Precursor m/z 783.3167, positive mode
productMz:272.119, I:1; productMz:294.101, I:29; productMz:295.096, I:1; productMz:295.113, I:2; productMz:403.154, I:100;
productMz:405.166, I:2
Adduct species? [2M+Na]+. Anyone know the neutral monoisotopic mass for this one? 380.1649. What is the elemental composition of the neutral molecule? C21H21FN4O2. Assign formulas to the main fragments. 403.154 C21H21FN4NaO2+; 294.101 C15H14FN3NaO+. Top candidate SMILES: Cc1cccnc1OC1CCN(C(=O)c2ccn(-c3ccccc3F)n2)CC1. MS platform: Bruker timsTOF Pro 2. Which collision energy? 60 eV. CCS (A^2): 290.8.
